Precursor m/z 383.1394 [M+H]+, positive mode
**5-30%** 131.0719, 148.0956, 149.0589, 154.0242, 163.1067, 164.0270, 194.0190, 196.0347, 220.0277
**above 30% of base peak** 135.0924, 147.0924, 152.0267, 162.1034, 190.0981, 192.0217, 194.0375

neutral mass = 382.1309
formula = C19H19ClN6O
smiles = Cc1c(C(=O)N2CCc3c(ncn3C3CC3)C2)nnn1-c1cccc(Cl)c1
instrument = Bruker timsTOF Pro 2
collision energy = 40 eV
ccs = 201.4
